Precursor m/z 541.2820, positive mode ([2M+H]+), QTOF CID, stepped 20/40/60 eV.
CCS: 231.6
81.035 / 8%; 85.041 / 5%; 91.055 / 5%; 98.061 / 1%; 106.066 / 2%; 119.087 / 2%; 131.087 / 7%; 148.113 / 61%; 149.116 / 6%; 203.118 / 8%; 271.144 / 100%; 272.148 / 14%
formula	C16H18N2O2
name	1-[(furan-2-yl)methyl]-3-[(1-phenylcyclopropyl)methyl]urea
smiles	O=C(NCc1ccco1)NCC1(c2ccccc2)CC1
